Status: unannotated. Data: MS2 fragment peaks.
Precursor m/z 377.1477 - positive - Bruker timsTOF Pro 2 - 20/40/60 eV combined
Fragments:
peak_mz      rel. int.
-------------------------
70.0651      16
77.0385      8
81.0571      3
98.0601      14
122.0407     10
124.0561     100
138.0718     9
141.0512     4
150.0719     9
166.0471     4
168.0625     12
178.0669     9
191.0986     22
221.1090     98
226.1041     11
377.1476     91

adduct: [M+H]+
precursor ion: C20H20F3N2O2+
diagnostic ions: 77.0385 = phenyl, 70.0651 = pyrrolinium (proline/pyrrolidine immonium)
formula: C20H19F3N2O2
groups: lactam; tertiary amine; benzene ring; morpholine; aryl fluoride
name: 3-[2-(3,4-difluorophenyl)morpholin-4-yl]-1-(2-fluorophenyl)pyrrolidin-2-one
smiles: O=C1C(N2CCOC(c3ccc(F)c(F)c3)C2)CCN1c1ccccc1F
